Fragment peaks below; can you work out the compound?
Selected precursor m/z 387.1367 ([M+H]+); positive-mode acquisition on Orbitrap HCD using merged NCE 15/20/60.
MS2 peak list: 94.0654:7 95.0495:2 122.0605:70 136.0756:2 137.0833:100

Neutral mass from [M+H]+: 387.1367 - 1.0073 = 386.1294 Da.
formula_candidates=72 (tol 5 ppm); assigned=C20H22N2O4S; error=-1.6 ppm; rdbe=11
How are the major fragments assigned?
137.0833 C8H11NO+, loss of C12H12NO3S
122.0605 C7H8NO+, loss of C13H15NO3S
94.0654 C6H8N+, loss of C14H15NO4S
Cleaved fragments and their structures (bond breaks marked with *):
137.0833 *N(C)c1ccccc1OC
We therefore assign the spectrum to C1Cc2ccc(S(=O)(=O)N(C)c3ccccc3OC)cc2N1C(=O)C1CC1, a compound of formula C20H22N2O4S.
Closely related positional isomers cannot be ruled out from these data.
